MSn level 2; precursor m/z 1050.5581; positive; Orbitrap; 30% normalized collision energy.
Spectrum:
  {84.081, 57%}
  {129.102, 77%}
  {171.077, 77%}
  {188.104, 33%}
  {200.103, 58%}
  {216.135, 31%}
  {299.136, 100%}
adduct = [M+H]+
formula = C46H75N13O15
fragments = 171.077 C7H11N2O3+, 129.102 C6H13N2O+, 84.081 C5H10N+
rdbe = 16
smiles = CC(=O)NCC(=O)NC(C)C(=O)NC(CCC(N)=O)C(=O)NC(Cc1ccccc1)C(=O)NC(CO)C(=O)NC(CCCCN)C(=O)NC(C(=O)NC(C)C(=O)NC(C)C(=O)NC(CCCCN)C(=O)O)C(C)O
